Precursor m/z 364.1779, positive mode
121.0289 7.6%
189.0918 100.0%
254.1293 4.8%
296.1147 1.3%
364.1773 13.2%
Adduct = [M+H]+
Candidate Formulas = C15H24F3N5S (+0.5 ppm), C11H23FN9O2P (+2.7 ppm), C20H21N5O2 (+3.0 ppm), C17H27F2NO3S (+7.3 ppm), C17H22F5N3 (-7.6 ppm); 54 CHNOPSFCl formulas within 10 ppm
Formula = C20H21N5O2
Fragments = 254.1293 C15H16N3O+, 189.0918 C12H13O2+, 121.0289 C7H5O2+
Smiles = c1cc(NC(=O)c2cccc(OC3CCCC3)c2)n(-c2ccc(C)nn2)n1
Name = 3-(cyclopentyloxy)-N-[1-(6-methylpyridazin-3-yl)-1H-pyrazol-5-yl]benzamide
Instrument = Bruker timsTOF Pro 2
Collision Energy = 20 eV
Ccs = 194.8
